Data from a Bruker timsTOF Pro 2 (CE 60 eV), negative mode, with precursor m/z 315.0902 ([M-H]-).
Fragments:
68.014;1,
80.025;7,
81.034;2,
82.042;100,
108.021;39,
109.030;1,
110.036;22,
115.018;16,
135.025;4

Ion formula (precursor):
C15H12FN4O3-
Main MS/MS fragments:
135.025 C8H4FO-; 115.018 C8H3O-; 110.036 C4H4N3O-; 108.021 C4H2N3O-; 80.025 C3H2N3-
Which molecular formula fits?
C15H13FN4O3
What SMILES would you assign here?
O=C(c1ccc(F)c2occc12)N1CCOCC1c1nc[nH]n1
